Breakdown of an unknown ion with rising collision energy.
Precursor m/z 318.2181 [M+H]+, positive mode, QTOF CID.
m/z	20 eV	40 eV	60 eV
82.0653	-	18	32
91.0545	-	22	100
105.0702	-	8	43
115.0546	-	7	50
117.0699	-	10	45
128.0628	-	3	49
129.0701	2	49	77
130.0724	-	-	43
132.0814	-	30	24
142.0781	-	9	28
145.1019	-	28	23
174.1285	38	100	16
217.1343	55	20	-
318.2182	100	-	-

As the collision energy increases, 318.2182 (C18H28N3O2+) gives way to 91.0545 (C7H7+) as the dominant ion.
Assign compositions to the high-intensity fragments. 217.1343 C13H17N2O+, 174.1285 C12H16N+, 145.1019 C11H13+, 142.0781 C11H10+, 132.0814 C9H10N+, 130.0724 C5H10N2O2+, 129.0701 C10H9+, 128.0628 C10H8+. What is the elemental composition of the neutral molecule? C18H27N3O2. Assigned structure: C1CC(CN)(c2ccccc2)CCN1C(=O)NCC1CCCO1.
